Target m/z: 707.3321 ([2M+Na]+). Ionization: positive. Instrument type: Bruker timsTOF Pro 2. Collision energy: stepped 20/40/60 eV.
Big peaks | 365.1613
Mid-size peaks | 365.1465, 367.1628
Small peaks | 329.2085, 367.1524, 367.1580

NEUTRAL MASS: 342.1726
FORMULA: C15H26N4O3S
